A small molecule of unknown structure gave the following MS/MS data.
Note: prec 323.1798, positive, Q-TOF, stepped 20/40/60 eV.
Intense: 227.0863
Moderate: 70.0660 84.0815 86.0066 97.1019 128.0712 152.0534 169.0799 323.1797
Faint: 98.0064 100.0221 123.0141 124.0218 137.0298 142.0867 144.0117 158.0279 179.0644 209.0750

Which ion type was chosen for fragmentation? [M+H]+
Precursor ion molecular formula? C17H27N2O2S+
Formula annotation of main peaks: 227.0863 C10H15N2O2S+; 152.0534 C8H10NS+; 97.1019 C7H13+; 86.0066 C3H4NS+; 84.0815 C5H10N+
To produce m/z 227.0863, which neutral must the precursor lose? C7H12
Are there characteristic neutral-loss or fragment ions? 84.0815 = tetrahydropyridinium (piperidine type)
Anyone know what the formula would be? C17H26N2O2S
In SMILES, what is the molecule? CC1CCCCC1OCC(=O)N1CCCCC1c1nccs1
Best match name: 2-[(2-methylcyclohexyl)oxy]-1-[2-(1,3-thiazol-2-yl)piperidin-1-yl]ethan-1-one
